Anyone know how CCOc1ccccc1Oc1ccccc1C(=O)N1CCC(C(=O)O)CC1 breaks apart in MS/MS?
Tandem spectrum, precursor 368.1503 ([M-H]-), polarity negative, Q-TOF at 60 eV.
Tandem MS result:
92.027 4
93.035 46
107.038 45
108.022 96
108.046 31
109.030 100
118.030 6
119.050 5
120.044 5
128.071 4
134.024 5
134.060 4
167.050 10
176.108 4
183.047 6
184.053 4
185.061 8
204.102 11
210.057 2
211.040 19
